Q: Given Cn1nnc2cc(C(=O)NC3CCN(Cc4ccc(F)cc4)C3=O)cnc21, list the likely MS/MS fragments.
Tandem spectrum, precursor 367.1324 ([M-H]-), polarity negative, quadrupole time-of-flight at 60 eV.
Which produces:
strong (>30%): 90.023
medium (5-30%): 133.052 104.037
weak (<5%): 172.052 158.039 144.057 118.017 117.046 91.033
Collision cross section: 190.8
